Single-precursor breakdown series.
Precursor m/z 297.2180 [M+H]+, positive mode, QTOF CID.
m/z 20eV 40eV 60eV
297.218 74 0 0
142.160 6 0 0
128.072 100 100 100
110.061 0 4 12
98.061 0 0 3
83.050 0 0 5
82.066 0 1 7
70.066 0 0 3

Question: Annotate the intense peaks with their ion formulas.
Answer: 128.072 C6H10NO2+, 110.061 C6H8NO+
Question: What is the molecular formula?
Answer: C16H28N2O3
Question: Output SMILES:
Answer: CC(C)N(C(=O)CN1CCC(C(=O)O)C1)C1CCCCC1
